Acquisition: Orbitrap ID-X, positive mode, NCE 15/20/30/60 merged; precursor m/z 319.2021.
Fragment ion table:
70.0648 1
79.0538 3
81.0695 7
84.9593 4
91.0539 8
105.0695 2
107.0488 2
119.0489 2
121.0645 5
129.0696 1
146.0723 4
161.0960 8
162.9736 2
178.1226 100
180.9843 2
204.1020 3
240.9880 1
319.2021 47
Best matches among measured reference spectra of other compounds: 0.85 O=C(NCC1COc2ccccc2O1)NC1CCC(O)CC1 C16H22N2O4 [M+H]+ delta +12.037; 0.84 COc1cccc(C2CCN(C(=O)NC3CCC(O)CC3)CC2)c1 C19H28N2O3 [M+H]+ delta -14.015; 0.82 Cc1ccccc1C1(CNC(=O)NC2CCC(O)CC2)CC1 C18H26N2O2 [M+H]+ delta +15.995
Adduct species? [M+H]+
Formula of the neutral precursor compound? C18H26N2O3
Peak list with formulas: 204.1020 C12H14NO2+; 178.1226 C11H16NO+; 161.0960 C11H13O+; 146.0723 C10H10O+; 121.0645 C8H9O+; 91.0539 C7H7+; 81.0695 C6H9+
SMILES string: COc1ccccc1C1CCN(C(=O)NC2CCC(O)CC2)C1
